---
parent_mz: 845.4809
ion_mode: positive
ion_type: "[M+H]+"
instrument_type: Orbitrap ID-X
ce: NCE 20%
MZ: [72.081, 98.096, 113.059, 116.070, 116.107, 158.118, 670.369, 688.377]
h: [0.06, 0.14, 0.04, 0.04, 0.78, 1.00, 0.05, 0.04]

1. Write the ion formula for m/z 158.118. C8H16NO2+
2. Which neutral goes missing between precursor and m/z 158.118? C35H50FN5O8
3. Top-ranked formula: C43H65FN6O10
4. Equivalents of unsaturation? 14
5. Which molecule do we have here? Solithromycin
6. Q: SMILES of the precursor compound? CCC1OC(=O)C(C)(F)C(=O)C(C)C(OC2OC(C)CC(N(C)C)C2O)C(C)(OC)CC(C)C(=O)C(C)C2N(CCCCn3cc(-c4cccc(N)c4)nn3)C(=O)OC12C
